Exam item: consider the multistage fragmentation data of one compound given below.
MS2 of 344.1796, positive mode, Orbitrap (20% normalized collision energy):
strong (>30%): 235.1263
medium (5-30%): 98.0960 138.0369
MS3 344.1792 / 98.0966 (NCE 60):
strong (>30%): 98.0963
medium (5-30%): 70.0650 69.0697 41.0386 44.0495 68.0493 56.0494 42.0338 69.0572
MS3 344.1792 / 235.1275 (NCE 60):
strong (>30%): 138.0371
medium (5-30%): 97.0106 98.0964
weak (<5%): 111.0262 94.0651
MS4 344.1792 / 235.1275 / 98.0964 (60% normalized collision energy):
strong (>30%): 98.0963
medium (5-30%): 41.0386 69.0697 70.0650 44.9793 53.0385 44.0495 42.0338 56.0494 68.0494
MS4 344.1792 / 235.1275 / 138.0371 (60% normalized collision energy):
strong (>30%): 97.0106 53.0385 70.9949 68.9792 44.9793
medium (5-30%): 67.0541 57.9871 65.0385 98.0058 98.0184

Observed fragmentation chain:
C19H26N3OS+, minus C13H14N2OS gives C6H12N+
C19H26N3OS+, minus C6H7NO gives C13H19N2S+, minus C7H7NS gives C6H12N+
C19H26N3OS+, minus C6H7NO gives C13H19N2S+, minus C6H11N gives C7H8NS+
adduct	[M+H]+
formula	C19H25N3OS
smiles	O(CC1CCN(Cc2nc3c(s2)CCC3)CC1)c1ncccc1C
